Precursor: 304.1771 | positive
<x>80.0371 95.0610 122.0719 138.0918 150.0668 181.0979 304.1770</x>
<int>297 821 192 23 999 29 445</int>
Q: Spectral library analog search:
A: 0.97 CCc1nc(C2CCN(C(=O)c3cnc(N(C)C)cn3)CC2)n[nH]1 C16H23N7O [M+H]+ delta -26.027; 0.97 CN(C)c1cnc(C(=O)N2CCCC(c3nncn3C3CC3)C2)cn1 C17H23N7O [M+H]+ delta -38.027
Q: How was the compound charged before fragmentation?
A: [M+H]+
Q: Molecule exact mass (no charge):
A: 303.1695
Q: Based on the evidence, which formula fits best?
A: C15H21N5O2
Q: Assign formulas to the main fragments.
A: 150.0668 C7H8N3O+, 95.0610 C5H7N2+, 80.0371 C4H4N2+
Q: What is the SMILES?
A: CN(C)c1cnc(C(=O)N2CCC(N3CCCC3=O)C2)cn1
Q: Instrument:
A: Bruker timsTOF Pro 2
Q: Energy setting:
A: 20/40/60 eV combined
Q: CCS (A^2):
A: 171.1
